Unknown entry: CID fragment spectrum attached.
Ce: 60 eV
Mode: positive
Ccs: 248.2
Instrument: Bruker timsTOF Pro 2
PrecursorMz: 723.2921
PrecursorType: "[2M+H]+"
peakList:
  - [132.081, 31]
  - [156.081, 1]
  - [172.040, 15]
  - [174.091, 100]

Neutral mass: 361.1426. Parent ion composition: C42H39N6O6+. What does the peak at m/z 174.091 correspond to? C11H12NO+. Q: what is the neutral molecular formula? C21H19N3O3. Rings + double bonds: 14. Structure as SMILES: CC(=O)N1CCC(NC(=O)c2c[nH]c(=O)c3ccccc23)c2ccccc21. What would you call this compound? N-(1-acetyl-1,2,3,4-tetrahydroquinolin-4-yl)-1-oxo-1,2-dihydroisoquinoline-4-carboxamide.
